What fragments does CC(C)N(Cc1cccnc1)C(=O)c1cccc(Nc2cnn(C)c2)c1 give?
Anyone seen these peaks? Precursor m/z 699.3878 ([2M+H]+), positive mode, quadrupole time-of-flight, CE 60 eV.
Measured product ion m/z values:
strong (>30%): [94.0653 200.0821 308.1506 350.1982]
medium (5-30%): [149.1077 172.0872 199.0979 291.1258 332.1857]
weak (<5%): [92.0496 155.0617 290.1425]
CCS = 259.8
